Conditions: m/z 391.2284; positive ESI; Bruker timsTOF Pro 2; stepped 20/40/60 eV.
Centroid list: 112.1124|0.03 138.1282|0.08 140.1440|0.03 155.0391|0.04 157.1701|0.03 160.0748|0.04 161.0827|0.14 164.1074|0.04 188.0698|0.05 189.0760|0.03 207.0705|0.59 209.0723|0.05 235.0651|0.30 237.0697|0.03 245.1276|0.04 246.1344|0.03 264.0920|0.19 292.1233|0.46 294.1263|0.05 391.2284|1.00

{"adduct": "[M+H]+", "formula": "C19H30N6OS", "smiles": "CSc1nc2nc(C)c(CC(=O)NCCCN3CCCCC3C)c(C)n2n1"}
